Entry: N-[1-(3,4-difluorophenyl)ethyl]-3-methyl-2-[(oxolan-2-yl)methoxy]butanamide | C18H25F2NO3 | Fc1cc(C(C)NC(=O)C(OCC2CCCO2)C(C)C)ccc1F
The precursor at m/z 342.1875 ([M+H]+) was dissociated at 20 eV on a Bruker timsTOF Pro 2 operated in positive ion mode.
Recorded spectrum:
- tall, >30%: 85.0648; 141.0514; 157.1229; 202.1444
- medium, 5-30%: 342.1881
- short, <5%: 67.0542; 101.0599; 118.0872; 258.1292
